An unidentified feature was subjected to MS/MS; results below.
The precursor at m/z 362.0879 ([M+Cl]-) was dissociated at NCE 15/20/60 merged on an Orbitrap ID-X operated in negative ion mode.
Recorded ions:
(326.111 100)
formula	C18H15F2N3O
smiles	Cc1ccc(F)cc1C(=O)NCc1ccc(-n2ccnc2)c(F)c1
